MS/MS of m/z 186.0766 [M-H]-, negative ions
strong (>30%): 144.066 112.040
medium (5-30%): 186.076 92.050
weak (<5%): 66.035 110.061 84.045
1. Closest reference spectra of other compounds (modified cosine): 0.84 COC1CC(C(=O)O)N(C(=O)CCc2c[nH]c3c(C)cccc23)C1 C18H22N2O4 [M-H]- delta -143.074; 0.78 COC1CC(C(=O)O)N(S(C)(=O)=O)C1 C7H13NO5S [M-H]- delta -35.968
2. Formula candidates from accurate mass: C8H13NO4 (-3.1 ppm), C9H14FNS (+4.2 ppm)
3. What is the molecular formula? C8H13NO4
4. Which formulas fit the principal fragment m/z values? 144.066 C6H10NO3-; 112.040 C5H6NO2-; 92.050 C6H6N-; 66.035 C4H4N-
5. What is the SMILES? COC1CC(C(=O)O)N(C(C)=O)C1
6. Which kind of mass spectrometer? Orbitrap ID-X, MSn scans merged into one pseudo-MS2
7. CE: NCE 20/30/40/60 merged
